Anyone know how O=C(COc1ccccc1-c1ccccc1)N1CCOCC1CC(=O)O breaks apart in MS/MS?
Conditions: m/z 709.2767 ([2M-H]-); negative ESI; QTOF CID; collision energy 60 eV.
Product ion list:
Mass	169.0658	144.0659	194.0975	310.1453	252.1038	354.1368
Abundance	1.00	0.09	0.08	0.04	0.04	0.03
